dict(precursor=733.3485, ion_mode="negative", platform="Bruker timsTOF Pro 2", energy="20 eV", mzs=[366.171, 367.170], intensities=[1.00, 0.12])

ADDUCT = [2M-H]-
FORMULA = C22H25NO4
